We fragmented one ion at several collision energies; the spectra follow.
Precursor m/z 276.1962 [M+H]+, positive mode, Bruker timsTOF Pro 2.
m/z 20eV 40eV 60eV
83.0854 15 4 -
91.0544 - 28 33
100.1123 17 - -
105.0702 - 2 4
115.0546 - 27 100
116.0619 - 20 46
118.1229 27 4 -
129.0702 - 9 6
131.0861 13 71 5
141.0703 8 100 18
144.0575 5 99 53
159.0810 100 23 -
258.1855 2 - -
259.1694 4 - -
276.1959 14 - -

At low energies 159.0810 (C11H11O+) dominates the spectrum; 115.0546 (C9H7+) does so at high energies.
FRAGMENTS: 159.0810 C11H11O+, 144.0575 C10H8O+, 141.0703 C11H9+, 131.0861 C10H11+, 118.1229 C6H16NO+, 116.0619 C9H8+, 115.0546 C9H7+, 100.1123 C6H14N+
FORMULA: C17H25NO2
SMILES: Cc1ccccc1C1CC1C(=O)NC(CO)CC(C)C
